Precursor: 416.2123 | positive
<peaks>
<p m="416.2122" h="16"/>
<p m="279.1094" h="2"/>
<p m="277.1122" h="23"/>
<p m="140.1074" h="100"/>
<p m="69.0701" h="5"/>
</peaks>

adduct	[M+H]+
formula	C21H29N5O2S
precursor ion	C21H30N5O2S+
fragments	277.1122 C13H17N4OS+, 140.1074 C8H14NO+, 69.0701 C5H9+
smiles	Cc1cccc(-n2c(SCCNC(=O)C3CCCC3)nnc2N2CCOCC2)c1
instrument	Bruker timsTOF Pro 2
collision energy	20/40/60 eV combined
ccs	208.9
